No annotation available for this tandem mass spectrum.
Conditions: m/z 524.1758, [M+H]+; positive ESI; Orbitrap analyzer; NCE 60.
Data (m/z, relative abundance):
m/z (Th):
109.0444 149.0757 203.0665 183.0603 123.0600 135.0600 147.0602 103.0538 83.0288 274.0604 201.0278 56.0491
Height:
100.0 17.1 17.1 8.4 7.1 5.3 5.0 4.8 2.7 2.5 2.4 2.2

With [M+H]+ as the ion type, we get M = 524.1758 - 1.0073 = 523.1685.
210 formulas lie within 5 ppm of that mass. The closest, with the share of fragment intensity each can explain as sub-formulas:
C23H30ClF4N3O2S +0.4 ppm, 100%
C24H28F3N5OS2 -0.4 ppm, 100%
C18H30FN7O6S2 +0.4 ppm, 100%
C22H30F4N3O3PS +0.7 ppm, 100%
C28H27ClF5NO -3.1 ppm, 100%
Equally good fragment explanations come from C28H27ClF5NO and C24H28F3N5OS2. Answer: C28H27ClF5NO, with -3.1 ppm error and RDBE 13.
Formulas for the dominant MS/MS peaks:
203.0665 C13H9F2+, loss of C15H19ClF3NO
183.0603 C13H8F+, loss of C15H20ClF4NO
149.0757 C10H10F+, loss of C18H18ClF4NO
147.0602 C10H8F+, loss of C18H20ClF4NO
135.0600 C9H8F+, loss of C19H20ClF4NO
123.0600 C8H8F+, loss of C20H20ClF4NO
109.0444 C7H6F+, loss of C21H22ClF4NO; fluorobenzyl
103.0538 C8H7+, loss of C20H21ClF5NO
Fragment-to-structure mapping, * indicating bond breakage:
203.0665 *C(c1ccc(F)cc1)c1ccc(F)cc1
Top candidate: Penfluridol, C28H27ClF5NO, SMILES OC1(c2ccc(Cl)c(C(F)(F)F)c2)CCN(CCCC(c2ccc(F)cc2)c2ccc(F)cc2)CC1
